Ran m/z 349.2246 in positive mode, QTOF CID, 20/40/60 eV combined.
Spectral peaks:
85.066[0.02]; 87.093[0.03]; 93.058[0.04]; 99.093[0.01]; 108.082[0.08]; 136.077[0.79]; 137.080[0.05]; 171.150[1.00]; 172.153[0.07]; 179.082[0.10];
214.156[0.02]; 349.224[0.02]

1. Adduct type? [M+H]+
2. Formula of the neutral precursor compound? C18H28N4O3
3. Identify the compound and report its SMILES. Cc1cc(C)c(CNC(=O)N2CCN(CC3CCCO3)CC2)c(=O)[nH]1
